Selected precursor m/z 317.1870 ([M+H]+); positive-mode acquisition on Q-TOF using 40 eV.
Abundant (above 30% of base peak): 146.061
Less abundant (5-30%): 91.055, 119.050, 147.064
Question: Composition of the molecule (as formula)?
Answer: C18H24N2O3
Question: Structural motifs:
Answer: alcohol, methoxy, tertiary amine, nitrile, benzene ring, morpholine
Question: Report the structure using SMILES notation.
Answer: COc1ccc(CN2CCOCC2C2CCCC2O)cc1C#N
Question: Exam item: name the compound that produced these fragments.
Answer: 5-{[3-(2-hydroxycyclopentyl)morpholin-4-yl]methyl}-2-methoxybenzonitrile
